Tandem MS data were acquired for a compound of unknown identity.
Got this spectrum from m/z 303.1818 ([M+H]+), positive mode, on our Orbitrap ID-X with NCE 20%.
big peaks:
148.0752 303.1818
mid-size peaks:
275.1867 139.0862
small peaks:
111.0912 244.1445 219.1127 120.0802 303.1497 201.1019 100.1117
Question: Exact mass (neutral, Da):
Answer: 302.1743
Question: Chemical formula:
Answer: C16H22N4O2
Question: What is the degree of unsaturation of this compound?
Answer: 8
Question: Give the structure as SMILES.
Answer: CN(C)c1cccc(C(=O)N2CC(N3CCNC(=O)C3)C2)c1
